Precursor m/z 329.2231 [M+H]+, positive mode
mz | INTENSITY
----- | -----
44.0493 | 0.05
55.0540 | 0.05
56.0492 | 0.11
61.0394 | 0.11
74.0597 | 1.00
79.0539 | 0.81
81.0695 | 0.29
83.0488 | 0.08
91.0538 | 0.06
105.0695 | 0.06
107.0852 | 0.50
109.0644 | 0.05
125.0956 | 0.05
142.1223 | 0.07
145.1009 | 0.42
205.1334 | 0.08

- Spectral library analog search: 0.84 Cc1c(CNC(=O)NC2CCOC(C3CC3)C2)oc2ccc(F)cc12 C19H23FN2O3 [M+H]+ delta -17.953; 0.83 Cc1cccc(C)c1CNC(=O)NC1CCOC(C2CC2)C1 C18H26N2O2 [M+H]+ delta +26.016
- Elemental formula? C20H28N2O2
- Which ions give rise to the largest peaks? 145.1009 C11H13+; 107.0852 C8H11+; 81.0695 C6H9+; 79.0539 C6H7+; 74.0597 C3H8NO+
- Informative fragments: 91.0538 = benzyl/tropylium
- Assigned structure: C1(C2CC(NC(=O)NC3CC(C)(C)c4ccccc43)CCO2)CC1
- Give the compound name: 1-(2-cyclopropyloxan-4-yl)-3-(3,3-dimethyl-2,3-dihydro-1H-inden-1-yl)urea
- MS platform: Orbitrap ID-X
- Energy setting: NCE 30%
